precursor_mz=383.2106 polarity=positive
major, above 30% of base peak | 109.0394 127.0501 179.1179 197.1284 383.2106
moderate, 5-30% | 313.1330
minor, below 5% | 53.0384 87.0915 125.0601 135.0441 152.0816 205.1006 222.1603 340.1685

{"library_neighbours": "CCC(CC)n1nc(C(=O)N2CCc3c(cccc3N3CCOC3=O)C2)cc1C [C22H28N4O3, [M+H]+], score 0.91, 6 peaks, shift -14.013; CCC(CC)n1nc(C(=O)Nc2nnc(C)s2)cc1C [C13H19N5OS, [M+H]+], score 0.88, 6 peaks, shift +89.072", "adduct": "[M+H]+", "neutral_mass": "382.2039", "formula": "C18H30N4O3S", "fragments": "313.1330 C13H21N4O3S+, 205.1006 C8H17N2O2S+, 179.1179 C10H15N2O+, 109.0394 C5H5N2O+", "smiles": "CCC(CC)n1nc(C(=O)N2CCN(C3CCS(=O)(=O)C3)CC2)cc1C", "instrument": "Orbitrap ID-X", "collision_energy": "merged NCE 20/30/45/60"}
